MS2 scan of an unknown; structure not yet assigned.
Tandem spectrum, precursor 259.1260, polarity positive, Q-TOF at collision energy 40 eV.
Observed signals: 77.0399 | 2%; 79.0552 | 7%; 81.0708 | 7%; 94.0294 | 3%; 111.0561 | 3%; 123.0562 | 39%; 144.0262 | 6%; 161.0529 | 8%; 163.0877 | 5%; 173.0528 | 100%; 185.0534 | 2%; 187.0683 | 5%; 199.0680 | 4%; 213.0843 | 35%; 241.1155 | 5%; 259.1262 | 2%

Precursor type [M+H]+; M(neutral) = 259.1260 - 1.0073 = 258.1187 Da.
Of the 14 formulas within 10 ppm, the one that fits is C12H16F2N2O2 (+2.9 ppm, RDBE 5).
Diagnostic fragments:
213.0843 C10H11F2N2O+, loss of C2H6O
173.0528 C7H7F2N2O+, loss of C5H10O
161.0529 C6H7F2N2O+, loss of C6H10O
144.0262 C6H4F2NO+, loss of C6H13NO
81.0708 C6H9+, loss of C6H8F2N2O2
The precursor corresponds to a C12H16F2N2O2 species with structure OCCC1CCCN1c1ccc(OC(F)F)cn1.
